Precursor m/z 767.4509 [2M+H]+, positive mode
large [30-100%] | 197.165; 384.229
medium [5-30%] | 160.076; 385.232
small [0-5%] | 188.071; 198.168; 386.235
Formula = C22H29N3O3
Fragments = 384.229 C22H30N3O3+, 197.165 C11H21N2O+, 188.071 C11H10NO2+, 160.076 C10H10NO+
Groups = amide; lactam; methoxy; benzene ring; indole; piperidine
Smiles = COc1ccc2[nH]cc(CC(=O)N3CCC(CN4CCCCC4=O)CC3)c2c1
Name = 1-({1-[2-(5-methoxy-1H-indol-3-yl)acetyl]piperidin-4-yl}methyl)piperidin-2-one
Instrument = Bruker timsTOF Pro 2
Collision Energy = stepped 20/40/60 eV
Ccs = 274.4
